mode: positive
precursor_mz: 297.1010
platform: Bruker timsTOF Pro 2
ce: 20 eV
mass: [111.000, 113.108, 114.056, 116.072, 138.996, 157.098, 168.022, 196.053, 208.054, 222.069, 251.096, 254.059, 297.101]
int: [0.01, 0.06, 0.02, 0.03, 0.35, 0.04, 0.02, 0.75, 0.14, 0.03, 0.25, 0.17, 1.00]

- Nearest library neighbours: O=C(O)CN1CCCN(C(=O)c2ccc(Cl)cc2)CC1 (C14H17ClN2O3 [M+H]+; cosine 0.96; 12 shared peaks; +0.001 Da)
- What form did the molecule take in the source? [M+H]+
- Formula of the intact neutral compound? C14H17ClN2O3
- Precursor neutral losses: CH2O2 (formic acid (or H2O + CO)) to 251.096
- Deduced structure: N1(C(=O)c2cccc(Cl)c2)CCCN(CC(=O)O)CC1
